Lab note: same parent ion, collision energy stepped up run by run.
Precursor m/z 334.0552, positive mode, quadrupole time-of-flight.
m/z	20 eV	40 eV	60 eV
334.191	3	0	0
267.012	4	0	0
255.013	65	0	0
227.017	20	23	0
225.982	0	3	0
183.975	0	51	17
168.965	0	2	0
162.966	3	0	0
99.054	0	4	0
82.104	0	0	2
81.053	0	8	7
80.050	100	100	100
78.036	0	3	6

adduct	[M+H]+
formula	C15H16BrN3O
smiles	O=C1NCCN(Cc2cc[nH]c2)C1c1ccccc1Br
